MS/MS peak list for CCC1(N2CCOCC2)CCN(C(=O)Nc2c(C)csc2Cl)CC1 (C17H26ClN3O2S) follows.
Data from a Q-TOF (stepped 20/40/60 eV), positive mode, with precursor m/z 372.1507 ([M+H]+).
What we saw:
ABUNDANT, > 30 %: 285.0828 [C13H18ClN2OS+]	96.0814 [C6H10N+]
LESS ABUNDANT, 5–30 %: 138.0918 [C8H12NO+]	88.0764 [C4H10NO+]	372.1513 [C17H27ClN3O2S+]	95.0860 [C7H11+]	110.0969 [C7H12N+]
